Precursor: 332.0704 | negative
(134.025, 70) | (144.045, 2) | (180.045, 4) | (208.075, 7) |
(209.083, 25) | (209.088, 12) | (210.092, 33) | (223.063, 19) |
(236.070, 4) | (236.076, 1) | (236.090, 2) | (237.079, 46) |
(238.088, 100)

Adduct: [M-H]-
Formula: C17H16ClNO4
Fragments: 238.088 C15H12NO2-, 237.079 C15H11NO2-, 134.025 C7H4NO2-
Smiles: Cc1cc(Cl)c(C(=O)Nc2cccc(OCC(=O)O)c2)cc1C
Instrument: Bruker timsTOF Pro 2
Collision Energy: 60 eV
Ccs: 170.1
